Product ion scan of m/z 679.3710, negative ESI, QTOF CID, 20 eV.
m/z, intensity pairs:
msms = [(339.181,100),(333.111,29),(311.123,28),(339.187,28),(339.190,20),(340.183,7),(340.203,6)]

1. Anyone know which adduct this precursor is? [2M-H]-
2. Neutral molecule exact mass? 340.1899
3. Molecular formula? C19H24N4O2
